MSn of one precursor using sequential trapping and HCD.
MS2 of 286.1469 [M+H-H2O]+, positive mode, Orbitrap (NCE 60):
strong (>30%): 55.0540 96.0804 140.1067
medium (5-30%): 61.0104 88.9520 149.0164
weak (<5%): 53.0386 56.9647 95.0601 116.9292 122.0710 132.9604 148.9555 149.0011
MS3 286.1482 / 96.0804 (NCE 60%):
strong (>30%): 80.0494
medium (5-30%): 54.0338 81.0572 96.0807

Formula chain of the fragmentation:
C14H24NO3S+, minus C8H14O3S gives C6H10N+
formula: C14H25NO4S
smiles: O=C(O)CCC1CCCN(S(=O)(=O)CCC2CCC2)C1
